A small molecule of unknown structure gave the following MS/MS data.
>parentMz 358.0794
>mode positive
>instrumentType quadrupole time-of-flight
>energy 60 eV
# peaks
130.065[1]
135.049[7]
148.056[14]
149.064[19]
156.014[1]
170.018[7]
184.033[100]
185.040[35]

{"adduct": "[M+H]+", "formula": "C15H17ClFN3O2S", "groups": "aniline nitrogen; sulfonamide; benzene ring; imidazole; aryl fluoride; aryl chloride", "smiles": "CC(C)n1cnc(S(=O)(=O)N2CCCc3cc(Cl)cc(F)c32)c1"}
